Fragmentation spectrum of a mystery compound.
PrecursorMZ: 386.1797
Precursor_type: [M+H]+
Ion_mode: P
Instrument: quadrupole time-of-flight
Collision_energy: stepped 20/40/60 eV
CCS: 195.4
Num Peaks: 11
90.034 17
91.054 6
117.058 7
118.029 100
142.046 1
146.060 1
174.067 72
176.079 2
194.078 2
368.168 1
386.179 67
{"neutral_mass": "385.1714", "precursor_ion": "C20H22F2N5O+", "fragments": "174.067 C9H8N3O+, 90.034 C6H4N+", "formula": "C20H21F2N5O", "rdbe": "12", "groups": "amide, aniline nitrogen, benzene ring, pyrrolidine, aryl fluoride", "smiles": "CCn1nnc2cc(C(=O)NCC3CCN(c4ccc(F)c(F)c4)C3)ccc21"}
